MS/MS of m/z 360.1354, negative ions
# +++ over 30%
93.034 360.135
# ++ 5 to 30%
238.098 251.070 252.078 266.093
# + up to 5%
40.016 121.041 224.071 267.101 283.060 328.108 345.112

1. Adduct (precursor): [M-H]-
2. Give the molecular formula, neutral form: C21H19N3O3
3. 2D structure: COc1ccc(C=NNC(=O)c2cccnc2)cc1COc1ccccc1
4. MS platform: Orbitrap ID-X
5. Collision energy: NCE 20
